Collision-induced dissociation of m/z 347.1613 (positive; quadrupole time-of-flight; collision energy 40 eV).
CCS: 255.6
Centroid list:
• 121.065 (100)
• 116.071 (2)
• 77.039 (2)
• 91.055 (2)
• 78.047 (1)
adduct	[M+H]+
formula	C18H22N2O5
precursor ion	C18H23N2O5+
fragments	121.065 C8H9O+
diagnostic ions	121.065 = methoxybenzyl
rdbe	9
smiles	COc1ccc(CN2CC(C(=O)OCC3CCNC3=O)CC2=O)cc1
